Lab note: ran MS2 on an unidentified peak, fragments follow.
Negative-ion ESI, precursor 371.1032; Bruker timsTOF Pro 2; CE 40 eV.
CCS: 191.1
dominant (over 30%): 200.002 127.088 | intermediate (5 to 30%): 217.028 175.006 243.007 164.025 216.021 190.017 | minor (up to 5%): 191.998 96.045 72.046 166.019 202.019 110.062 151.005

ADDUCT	[M-H]-
FORMULA	C17H17ClN6O2
SMILES	CN(C(=O)Nc1ccn(-c2ccc(Cl)cc2C#N)n1)C1CC(C(N)=O)C1
